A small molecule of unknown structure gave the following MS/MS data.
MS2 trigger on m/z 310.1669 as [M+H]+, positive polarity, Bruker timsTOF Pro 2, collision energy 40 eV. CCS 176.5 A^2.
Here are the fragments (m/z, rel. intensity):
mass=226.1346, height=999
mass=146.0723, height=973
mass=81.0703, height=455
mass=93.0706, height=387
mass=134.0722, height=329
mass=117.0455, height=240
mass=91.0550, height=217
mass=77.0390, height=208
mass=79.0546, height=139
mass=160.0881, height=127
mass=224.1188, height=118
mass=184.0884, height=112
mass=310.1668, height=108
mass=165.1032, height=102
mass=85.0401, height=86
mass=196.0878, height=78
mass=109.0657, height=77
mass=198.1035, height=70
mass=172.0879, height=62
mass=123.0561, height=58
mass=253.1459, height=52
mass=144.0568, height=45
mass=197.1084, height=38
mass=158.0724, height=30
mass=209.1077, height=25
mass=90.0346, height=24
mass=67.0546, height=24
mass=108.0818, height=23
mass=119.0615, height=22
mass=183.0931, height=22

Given [M+H]+, one obtains M = 310.1669 - 1.0073 = 309.1596 Da.
With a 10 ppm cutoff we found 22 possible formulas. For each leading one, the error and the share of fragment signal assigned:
C14H20FN5O2 -1.6 ppm, 72%
C17H19N5O +2.1 ppm, 100%
C15H24N3O2P -3.2 ppm, 72%
C16H24ClN3O -3.8 ppm, 69%
C14H23N5OS -8.8 ppm, 71%
C17H19N5O is favoured by the fragmentation data (+2.1 ppm; RDBE 11).
Identify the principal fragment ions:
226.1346 C14H16N3+, loss of C3H4N2O
146.0723 C8H8N3+, loss of C9H12N2O
134.0722 C7H8N3+, loss of C10H12N2O
117.0455 C7H5N2+, loss of C10H15N3O
93.0706 C7H9+, loss of C10H11N5O
91.0550 C7H7+, loss of C10H13N5O
81.0703 C6H9+, loss of C11H11N5O
Best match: Cc1noc(C23CCCC2CN(c2ccc(C#N)c(C)n2)C3)n1 [C17H19N5O]
